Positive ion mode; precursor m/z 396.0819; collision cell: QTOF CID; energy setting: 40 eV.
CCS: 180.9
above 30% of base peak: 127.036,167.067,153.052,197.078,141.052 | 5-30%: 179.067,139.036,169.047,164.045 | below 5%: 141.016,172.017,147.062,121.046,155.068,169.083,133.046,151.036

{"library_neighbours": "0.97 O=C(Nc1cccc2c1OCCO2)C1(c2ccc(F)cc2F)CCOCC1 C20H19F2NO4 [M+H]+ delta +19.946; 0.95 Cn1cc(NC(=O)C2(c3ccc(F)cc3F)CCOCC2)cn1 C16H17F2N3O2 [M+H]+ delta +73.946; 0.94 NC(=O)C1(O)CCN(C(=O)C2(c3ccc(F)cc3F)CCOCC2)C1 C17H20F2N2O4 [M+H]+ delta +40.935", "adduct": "[M+H]+", "neutral_mass": "395.0736", "formula": "C19H16ClF2NO4", "precursor_ion": "C19H17ClF2NO4+", "fragments": "167.067 C10H9F2+, 153.052 C9H7F2+, 127.036 C7H5F2+", "smiles": "O=C(Nc1cc2c(cc1Cl)OCO2)C1(c2ccc(F)cc2F)CCOCC1", "name": "N-(6-chloro-1,3-dioxaindan-5-yl)-4-(2,4-difluorophenyl)oxane-4-carboxamide"}
